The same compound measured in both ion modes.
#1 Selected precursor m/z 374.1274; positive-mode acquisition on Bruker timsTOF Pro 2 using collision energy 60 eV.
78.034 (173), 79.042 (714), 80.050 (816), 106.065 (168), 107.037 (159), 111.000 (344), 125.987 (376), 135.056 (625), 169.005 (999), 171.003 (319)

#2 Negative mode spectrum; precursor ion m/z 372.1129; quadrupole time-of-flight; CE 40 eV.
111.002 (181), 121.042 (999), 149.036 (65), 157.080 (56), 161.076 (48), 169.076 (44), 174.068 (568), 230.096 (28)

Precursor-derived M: 373.1201 from 374.1274 as [M+H]+; 373.1202 from 372.1129 as [M-H]-.
Q: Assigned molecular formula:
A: C19H20ClN3O3
Q: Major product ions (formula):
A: from the [M-H]- precursor, 174.068 C9H8N3O-; 111.002 C6H4Cl-
Q: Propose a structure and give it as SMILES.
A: COc1cc(Cl)ccc1C(=O)NC1CCN(C(=O)c2ccncc2)CC1
